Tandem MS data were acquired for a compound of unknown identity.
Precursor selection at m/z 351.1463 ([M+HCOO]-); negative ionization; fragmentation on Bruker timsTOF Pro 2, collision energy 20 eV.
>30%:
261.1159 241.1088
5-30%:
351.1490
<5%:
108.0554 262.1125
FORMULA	C15H19FN4O2
SMILES	CC(O)C(NC(=O)NCc1cnn(C)c1)c1ccccc1F
